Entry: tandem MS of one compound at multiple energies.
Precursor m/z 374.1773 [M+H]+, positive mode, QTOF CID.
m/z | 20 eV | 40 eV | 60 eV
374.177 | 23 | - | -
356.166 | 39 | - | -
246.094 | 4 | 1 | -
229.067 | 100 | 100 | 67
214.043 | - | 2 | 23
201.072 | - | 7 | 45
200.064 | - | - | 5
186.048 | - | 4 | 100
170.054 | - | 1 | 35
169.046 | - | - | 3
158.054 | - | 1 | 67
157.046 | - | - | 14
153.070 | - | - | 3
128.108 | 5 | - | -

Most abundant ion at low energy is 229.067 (C14H10FO2+); at high energy it is 186.048 (C12H7FO+).
Which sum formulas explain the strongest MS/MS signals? 356.166 C21H23FNO3+; 229.067 C14H10FO2+; 214.043 C13H7FO2+; 201.072 C13H10FO+; 186.048 C12H7FO+; 170.054 C12H7F+; 158.054 C11H7F+; 157.046 C11H6F+. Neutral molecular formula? C21H24FNO4. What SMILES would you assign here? COc1ccc(-c2ccc(C(=O)NCC(O)C3CCOCC3)c(F)c2)cc1. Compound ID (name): 3-fluoro-N-[2-hydroxy-2-(oxan-4-yl)ethyl]-4'-methoxy-[1,1'-biphenyl]-4-carboxamide.
